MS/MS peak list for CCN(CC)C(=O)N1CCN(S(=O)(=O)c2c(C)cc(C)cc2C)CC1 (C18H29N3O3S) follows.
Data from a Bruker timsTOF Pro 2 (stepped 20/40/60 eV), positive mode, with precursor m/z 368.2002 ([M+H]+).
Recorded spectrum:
strong (>30%): 100.076 [C5H10NO+]
medium (5-30%): 72.044 [C3H6NO+] 119.086 [C9H11+] 295.111 [C14H19N2O3S+] 368.201 [C18H30N3O3S+]
weak (<5%): 91.054
CCS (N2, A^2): 183.5
